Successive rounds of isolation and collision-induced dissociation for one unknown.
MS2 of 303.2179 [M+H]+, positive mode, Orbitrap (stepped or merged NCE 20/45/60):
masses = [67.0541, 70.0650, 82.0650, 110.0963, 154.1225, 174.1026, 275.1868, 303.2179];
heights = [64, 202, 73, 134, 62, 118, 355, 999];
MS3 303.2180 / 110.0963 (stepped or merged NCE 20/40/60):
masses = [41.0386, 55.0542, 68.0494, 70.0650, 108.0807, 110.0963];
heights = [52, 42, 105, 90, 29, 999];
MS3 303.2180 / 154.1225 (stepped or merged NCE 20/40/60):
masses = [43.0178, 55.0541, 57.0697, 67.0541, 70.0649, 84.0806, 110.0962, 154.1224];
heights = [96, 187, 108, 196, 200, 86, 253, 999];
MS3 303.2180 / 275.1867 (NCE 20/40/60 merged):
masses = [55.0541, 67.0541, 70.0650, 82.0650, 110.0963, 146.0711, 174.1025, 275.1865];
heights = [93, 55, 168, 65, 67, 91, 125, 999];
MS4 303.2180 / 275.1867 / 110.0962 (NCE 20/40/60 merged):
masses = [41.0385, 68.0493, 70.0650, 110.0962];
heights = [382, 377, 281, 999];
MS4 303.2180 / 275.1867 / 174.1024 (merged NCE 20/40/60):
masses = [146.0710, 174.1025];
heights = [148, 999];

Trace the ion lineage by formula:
C17H27N4O+, minus C10H15N3O gives C7H12N+
C17H27N4O+, minus C8H11N3 gives C9H16NO+
C17H27N4O+, minus C2H4 gives C15H23N4O+, minus C8H11N3O gives C7H12N+
C17H27N4O+, minus C2H4 gives C15H23N4O+, minus C5H11NO gives C10H12N3+
Formula	C17H26N4O
Smiles	c1nc(NC2CCN(C3CCOCC3)C2)cc(C2CCC2)n1
Name	6-cyclobutyl-N-[1-(oxan-4-yl)pyrrolidin-3-yl]pyrimidin-4-amine
